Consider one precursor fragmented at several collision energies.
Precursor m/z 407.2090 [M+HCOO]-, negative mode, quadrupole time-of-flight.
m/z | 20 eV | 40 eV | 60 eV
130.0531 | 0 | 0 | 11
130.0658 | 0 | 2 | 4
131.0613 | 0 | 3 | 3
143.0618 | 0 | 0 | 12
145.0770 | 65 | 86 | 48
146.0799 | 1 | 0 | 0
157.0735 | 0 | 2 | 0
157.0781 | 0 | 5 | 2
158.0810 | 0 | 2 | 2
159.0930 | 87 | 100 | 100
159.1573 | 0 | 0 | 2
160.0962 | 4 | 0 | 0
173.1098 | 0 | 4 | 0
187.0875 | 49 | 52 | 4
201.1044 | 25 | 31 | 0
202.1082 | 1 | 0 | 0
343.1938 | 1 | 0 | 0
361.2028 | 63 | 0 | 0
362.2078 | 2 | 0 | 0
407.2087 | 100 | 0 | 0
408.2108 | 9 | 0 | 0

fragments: 361.2028 C22H25N4O-, 201.1044 C12H13N2O-, 187.0875 C11H11N2O-, 159.0930 C10H11N2-, 145.0770 C9H9N2-, 143.0618 C9H7N2-
formula: C22H26N4O
smiles: CCCc1nc2ccccc2n1CC(O)Cn1cnc2cc(C)c(C)cc21
